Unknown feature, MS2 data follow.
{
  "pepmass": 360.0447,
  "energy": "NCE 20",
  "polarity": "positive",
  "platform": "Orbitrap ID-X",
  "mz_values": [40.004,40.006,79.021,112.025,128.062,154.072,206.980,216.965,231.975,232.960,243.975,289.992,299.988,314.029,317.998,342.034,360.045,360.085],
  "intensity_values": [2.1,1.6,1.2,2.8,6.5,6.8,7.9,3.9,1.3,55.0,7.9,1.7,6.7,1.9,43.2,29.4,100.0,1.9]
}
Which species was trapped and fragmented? [M+H]+
Chemical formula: C15H14BrN5O
What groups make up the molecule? amide, benzene ring, aryl bromide
Structure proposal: CCCn1nnc(NC(=O)c2cccc3c(Br)cccc23)n1
Library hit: 5-bromo-N-(2-propyl-2H-tetraazol-5-yl)-1-naphthamide
